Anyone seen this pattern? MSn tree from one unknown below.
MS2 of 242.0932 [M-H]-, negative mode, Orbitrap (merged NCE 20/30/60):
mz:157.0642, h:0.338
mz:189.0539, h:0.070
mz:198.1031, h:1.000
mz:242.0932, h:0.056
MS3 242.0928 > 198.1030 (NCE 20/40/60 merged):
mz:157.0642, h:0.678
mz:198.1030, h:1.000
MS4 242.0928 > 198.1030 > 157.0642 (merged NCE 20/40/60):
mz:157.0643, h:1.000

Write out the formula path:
C13H12N3O2- -(CO2)-> C12H12N3- -(C3H5)-> C9H7N3-
- What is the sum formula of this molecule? C13H13N3O2
- Best-matching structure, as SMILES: O=C(O)C1CCc2nnc(-c3ccccc3)n2C1
